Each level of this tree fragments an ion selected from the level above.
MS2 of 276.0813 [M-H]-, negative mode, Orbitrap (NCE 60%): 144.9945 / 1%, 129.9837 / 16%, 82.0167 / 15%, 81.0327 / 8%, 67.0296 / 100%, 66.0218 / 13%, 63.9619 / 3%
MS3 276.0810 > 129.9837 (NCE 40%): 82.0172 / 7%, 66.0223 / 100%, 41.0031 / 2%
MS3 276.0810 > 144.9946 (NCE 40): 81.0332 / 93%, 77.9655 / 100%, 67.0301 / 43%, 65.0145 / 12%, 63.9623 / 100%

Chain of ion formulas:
C13H14N3O2S- -(C10H12N)-> C3H2N2O2S-
C13H14N3O2S- -(C10H11)-> C3H3N3O2S-
- From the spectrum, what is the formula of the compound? C13H15N3O2S
- Structure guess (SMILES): O=S(=O)(NC1CCCc2ccccc21)c1cn[nH]c1
